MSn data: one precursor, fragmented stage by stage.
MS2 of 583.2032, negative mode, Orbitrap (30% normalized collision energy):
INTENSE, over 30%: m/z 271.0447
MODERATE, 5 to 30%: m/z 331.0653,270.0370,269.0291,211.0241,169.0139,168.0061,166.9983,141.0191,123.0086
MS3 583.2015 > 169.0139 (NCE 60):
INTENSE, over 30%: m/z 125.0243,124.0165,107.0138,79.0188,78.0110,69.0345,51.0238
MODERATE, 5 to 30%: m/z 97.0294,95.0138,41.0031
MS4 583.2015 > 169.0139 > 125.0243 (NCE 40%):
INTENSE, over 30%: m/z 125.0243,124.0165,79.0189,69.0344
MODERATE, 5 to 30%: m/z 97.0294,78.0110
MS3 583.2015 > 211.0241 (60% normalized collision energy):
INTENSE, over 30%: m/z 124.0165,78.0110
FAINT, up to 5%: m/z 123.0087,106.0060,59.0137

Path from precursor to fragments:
C27H35O14- -(C20H30O9)-> C7H5O5- -(CO2)-> C6H5O3-
C27H35O14- -(C18H28O8)-> C9H7O6-
What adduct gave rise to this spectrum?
[M-H]-
Molecular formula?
C27H36O14
Inferred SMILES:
CC(C)(O)C=C1C(=O)C(C)(C)C(=O)C(C)(C)C1(O)OC1OC(COC(=O)c2cc(O)c(O)c(O)c2)C(O)C(O)C1O
